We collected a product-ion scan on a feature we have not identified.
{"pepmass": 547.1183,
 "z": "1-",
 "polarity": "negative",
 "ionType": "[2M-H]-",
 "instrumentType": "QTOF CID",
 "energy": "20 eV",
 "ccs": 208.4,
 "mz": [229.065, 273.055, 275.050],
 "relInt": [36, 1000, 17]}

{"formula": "C10H14N2O5S", "rdbe": "5", "smiles": "Cc1noc(C)c1S(=O)(=O)N1CCC(C(=O)O)C1"}
